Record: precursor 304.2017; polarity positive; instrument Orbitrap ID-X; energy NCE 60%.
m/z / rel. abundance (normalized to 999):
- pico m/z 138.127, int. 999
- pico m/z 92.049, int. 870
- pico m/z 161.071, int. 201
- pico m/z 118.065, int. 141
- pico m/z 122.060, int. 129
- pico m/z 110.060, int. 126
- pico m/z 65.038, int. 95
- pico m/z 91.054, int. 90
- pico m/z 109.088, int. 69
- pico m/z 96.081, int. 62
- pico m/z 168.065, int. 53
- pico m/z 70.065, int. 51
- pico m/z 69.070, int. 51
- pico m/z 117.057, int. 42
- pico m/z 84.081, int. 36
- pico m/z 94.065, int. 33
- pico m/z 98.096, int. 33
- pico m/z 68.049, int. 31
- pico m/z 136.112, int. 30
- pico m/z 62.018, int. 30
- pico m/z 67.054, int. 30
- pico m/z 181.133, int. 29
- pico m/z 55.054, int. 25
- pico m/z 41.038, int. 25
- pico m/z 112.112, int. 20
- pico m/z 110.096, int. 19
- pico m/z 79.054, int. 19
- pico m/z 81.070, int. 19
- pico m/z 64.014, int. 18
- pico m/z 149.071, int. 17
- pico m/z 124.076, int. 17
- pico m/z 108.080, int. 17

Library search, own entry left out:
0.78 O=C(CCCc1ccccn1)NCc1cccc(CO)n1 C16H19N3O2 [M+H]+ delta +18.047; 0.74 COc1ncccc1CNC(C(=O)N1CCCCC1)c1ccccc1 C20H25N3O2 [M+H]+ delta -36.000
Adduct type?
[M+H]+
Predicted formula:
C17H25N3O2
Can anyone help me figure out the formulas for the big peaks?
161.071 C9H9N2O+, 138.127 C9H16N+, 92.049 C6H6N+
Give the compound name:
N-[(1-cyclopropylpiperidin-4-yl)methyl]-3-methoxy-5-methylpyridine-2-carboxamide
Output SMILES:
COc1cc(C)cnc1C(=O)NCC1CCN(C2CC2)CC1
